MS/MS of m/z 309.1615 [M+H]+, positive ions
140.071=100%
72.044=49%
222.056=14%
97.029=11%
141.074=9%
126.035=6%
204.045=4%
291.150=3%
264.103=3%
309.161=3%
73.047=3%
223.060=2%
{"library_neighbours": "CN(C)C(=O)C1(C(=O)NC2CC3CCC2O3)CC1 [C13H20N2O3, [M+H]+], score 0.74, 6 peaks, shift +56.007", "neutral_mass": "308.1536", "formula": "C16H21FN2O3", "fragments": "222.056 C11H9FNO3+, 140.071 C7H10NO2+, 72.044 C3H6NO+", "smiles": "CC(C)Oc1ccc(NC(=O)C2(C(=O)N(C)C)CC2)c(F)c1", "instrument": "Bruker timsTOF Pro 2", "collision_energy": "stepped 20/40/60 eV", "ccs": "177.6"}
